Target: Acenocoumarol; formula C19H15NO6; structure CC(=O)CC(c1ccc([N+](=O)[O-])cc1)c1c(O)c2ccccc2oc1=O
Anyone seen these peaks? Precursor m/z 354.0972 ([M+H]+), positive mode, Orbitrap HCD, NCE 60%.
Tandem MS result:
43.018 ... 10, 65.039 ... 4, 68.997 ... 5, 91.054 ... 12, 95.049 ... 17, 118.041 ... 4, 121.028 ... 100, 131.049 ... 6, 145.065 ... 7, 146.072 ... 5, 154.078 ... 14, 163.039 ... 93, 165.070 ... 7, 194.072 ... 10, 221.060 ... 23, 248.047 ... 7, 249.054 ... 64, 250.062 ... 6, 265.049 ... 5, 279.052 ... 9
